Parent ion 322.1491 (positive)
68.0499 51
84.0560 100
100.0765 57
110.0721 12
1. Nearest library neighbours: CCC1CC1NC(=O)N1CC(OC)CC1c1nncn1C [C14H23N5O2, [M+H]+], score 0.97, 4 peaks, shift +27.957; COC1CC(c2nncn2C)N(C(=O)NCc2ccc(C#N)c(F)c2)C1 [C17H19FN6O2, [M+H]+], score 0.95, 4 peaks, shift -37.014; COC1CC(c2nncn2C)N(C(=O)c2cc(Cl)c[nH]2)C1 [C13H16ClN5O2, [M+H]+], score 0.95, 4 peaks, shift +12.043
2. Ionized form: [M+H]+
3. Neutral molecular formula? C12H18F3N5O2
4. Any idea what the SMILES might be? COC1CC(c2nncn2C)N(C(=O)NC(C)C(F)(F)F)C1
5. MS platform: Bruker timsTOF Pro 2
6. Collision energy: 40 eV
7. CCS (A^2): 170.0
